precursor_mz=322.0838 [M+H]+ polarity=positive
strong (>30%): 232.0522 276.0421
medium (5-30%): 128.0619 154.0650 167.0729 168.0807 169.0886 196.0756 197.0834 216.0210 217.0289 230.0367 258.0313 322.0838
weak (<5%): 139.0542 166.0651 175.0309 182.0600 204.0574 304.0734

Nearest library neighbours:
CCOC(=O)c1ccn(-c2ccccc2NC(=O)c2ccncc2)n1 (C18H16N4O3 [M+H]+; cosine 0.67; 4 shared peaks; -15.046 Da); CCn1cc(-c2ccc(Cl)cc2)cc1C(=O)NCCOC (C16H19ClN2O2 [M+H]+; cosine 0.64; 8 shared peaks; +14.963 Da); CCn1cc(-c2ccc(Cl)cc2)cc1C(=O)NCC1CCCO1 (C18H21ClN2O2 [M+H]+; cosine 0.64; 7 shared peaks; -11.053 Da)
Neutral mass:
321.0768
Formulas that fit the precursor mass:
C16H16ClNO4 (-0.8 ppm), C12H17F2N3OS2 (-4.9 ppm), C17H12ClN5 (-5.0 ppm); 35 CHNOPSFCl formulas within 5 ppm
Provide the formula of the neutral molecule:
C16H16ClNO4
Main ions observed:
276.0421 C14H11ClNO3+, 232.0522 C13H11ClNO+, 216.0210 C12H7ClNO+, 197.0834 C13H11NO+, 196.0756 C13H10NO+, 169.0886 C12H11N+, 168.0807 C12H10N+, 167.0729 C12H9N+
List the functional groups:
carboxylic acid; ester; benzene ring; aryl chloride
Structure, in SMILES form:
c1cc(C(=O)O)c(-c2cc(C(=O)OCC)c(C)n2C)cc1Cl
Which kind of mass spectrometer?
Orbitrap ID-X, MSn scans merged into one pseudo-MS2
Collision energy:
NCE 15/20/40/60 merged
